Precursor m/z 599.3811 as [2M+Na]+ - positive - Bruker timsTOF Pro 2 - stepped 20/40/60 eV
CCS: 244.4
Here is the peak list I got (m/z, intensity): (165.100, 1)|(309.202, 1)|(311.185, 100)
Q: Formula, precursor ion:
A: C32H48N8NaO2+
Q: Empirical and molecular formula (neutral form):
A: C16H24N4O
Q: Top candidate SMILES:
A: O=C(NC1CCCCC1)C1CCN(c2cnccn2)CC1
Q: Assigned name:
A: N-cyclohexyl-1-(pyrazin-2-yl)piperidine-4-carboxamide
